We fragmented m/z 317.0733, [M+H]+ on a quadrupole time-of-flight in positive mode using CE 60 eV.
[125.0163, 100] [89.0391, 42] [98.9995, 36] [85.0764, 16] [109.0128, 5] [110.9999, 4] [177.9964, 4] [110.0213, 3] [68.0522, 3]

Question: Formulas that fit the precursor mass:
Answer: C10H18ClFN2O4S (+0.1 ppm), C10H20O7S2 (+3.1 ppm), C13H17ClN2O3S (+3.7 ppm), C9H7F3N8O2 (+5.1 ppm), C9H13FN8S2 (-9.0 ppm); 80 CHNOPSFCl formulas within 10 ppm
Question: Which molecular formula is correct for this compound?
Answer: C13H17ClN2O3S
Question: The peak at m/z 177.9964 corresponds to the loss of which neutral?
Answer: C5H14ClNO
Question: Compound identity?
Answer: 4-(2-chloro-6-methylbenzenesulfonyl)-3-methyl-1,4-diazepan-2-one
Question: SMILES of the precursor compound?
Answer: Cc1cccc(Cl)c1S(=O)(=O)N1CCCNC(=O)C1C
